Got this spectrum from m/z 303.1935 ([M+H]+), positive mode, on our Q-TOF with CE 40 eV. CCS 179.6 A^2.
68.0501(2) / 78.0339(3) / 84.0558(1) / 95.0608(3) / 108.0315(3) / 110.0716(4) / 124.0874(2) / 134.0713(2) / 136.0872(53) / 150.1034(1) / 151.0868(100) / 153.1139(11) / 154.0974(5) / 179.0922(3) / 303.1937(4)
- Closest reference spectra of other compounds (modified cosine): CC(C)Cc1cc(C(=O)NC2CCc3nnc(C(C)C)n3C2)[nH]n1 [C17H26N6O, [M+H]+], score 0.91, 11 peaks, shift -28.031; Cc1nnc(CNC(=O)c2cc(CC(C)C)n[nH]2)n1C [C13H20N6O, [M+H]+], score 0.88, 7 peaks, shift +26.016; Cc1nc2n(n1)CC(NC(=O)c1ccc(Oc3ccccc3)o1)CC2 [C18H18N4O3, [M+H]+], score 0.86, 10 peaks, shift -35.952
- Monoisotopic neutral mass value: 302.1855
- Candidate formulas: C15H22N6O (+2.4 ppm), C15H30N2S2 (+3.9 ppm), C12H26N6OS (-8.8 ppm), C17H31ClS (+9.0 ppm); 16 CHNOPSFCl formulas within 10 ppm
- Predicted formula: C15H22N6O
- Exercise: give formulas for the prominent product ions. 154.0974 C7H12N3O+; 153.1139 C7H13N4+; 151.0868 C8H11N2O+; 136.0872 C7H10N3+; 110.0716 C5H8N3+
- Anyone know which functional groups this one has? amide; pyrazole
- Output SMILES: Cc1nnc2n1CC(NC(=O)c1cc(CC(C)C)n[nH]1)CC2
